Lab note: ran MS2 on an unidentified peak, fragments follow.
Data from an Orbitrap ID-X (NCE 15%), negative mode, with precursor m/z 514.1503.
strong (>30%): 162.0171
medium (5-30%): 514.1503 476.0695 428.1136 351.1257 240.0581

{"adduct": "[M-H]-", "neutral_mass": "515.1587", "formula": "C27H25ClF3N3O2", "smiles": "c1nc(OC(C)(C)C(=O)NC(C)C(Cc2ccc(Cl)cc2)c2cccc(C#N)c2)ccc1C(F)(F)F"}
